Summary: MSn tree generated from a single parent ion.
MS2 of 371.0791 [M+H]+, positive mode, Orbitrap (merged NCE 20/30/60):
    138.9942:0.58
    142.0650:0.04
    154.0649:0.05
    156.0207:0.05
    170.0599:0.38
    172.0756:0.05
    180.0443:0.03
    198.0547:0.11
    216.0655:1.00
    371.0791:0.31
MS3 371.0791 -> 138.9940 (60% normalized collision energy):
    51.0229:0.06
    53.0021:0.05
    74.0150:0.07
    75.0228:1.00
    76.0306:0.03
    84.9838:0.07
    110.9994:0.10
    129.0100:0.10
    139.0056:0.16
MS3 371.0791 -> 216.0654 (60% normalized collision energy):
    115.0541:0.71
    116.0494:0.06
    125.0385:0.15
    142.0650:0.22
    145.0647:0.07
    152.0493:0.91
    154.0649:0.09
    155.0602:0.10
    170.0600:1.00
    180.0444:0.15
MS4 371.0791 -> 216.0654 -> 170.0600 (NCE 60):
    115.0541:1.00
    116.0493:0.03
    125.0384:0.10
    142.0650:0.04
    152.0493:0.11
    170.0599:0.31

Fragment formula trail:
C19H16ClN2O4+ -(C12H12N2O3)-> C7H4ClO+
C19H16ClN2O4+ -(C7H6ClNO)-> C12H10NO3+ -(CH2O2)-> C11H8NO+
1. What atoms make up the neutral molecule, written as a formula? C19H15ClN2O4
2. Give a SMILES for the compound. O=C(NC(Cc1cc(=O)[nH]c2ccccc12)C(=O)O)c1ccccc1Cl
